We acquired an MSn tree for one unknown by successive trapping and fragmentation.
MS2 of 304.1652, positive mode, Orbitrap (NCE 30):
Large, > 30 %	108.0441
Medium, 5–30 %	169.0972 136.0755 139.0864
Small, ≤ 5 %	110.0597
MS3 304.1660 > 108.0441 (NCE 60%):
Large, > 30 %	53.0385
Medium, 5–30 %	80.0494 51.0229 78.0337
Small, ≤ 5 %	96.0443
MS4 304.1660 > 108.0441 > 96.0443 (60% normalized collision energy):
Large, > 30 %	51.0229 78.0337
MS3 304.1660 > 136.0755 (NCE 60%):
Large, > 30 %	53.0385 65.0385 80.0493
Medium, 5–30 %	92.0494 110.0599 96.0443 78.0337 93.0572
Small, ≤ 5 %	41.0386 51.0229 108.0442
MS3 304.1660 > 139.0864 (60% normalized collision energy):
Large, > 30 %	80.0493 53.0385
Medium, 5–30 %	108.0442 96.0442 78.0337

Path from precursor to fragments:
C16H22N3O3+ -(C10H16N2O2)-> C6H6NO+ -(C)-> C5H6NO+
C16H22N3O3+ -(C8H12N2O2)-> C8H10NO+
C16H22N3O3+ -(C9H11NO2)-> C7H11N2O+
Adduct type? [M+H]+
So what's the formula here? C16H21N3O3
Translate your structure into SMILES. CCOc1ncccc1CN(C)C(=O)Cc1c(C)noc1C
What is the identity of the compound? 2-(3,5-DIMETHYL-1,2-OXAZOL-4-YL)-N-[(2-ETHOXYPYRIDIN-3-YL)METHYL]-N-METHYLACETAMIDE
